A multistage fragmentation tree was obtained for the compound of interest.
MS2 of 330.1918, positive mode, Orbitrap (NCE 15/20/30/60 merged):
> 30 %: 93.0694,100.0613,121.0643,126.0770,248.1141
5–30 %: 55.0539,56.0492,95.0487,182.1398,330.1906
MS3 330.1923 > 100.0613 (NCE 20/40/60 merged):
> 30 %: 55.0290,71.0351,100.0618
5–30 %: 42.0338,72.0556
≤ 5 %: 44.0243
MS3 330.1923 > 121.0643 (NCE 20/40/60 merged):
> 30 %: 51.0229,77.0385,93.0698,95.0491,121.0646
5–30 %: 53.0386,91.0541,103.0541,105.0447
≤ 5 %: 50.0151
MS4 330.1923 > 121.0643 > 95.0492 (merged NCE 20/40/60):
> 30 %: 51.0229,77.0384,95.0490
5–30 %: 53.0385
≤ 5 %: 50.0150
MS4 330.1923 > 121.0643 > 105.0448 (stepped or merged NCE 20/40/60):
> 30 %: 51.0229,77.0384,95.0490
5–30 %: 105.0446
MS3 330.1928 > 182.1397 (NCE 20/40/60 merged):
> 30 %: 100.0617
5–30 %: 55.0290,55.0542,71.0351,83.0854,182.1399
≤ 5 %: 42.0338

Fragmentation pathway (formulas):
C17H24N5O2+ -(C15H18O2)-> C2H6N5+
C17H24N5O2+ -(C9H15N5O)-> C8H9O+ -(C2H2)-> C6H7O+
C17H24N5O2+ -(C9H8O2)-> C8H16N5+
So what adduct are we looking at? [M+H]+. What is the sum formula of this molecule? C17H23N5O2. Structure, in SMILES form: CC(Oc1ccccc1)C(=O)NCc1nnnn1C1CCCCC1.
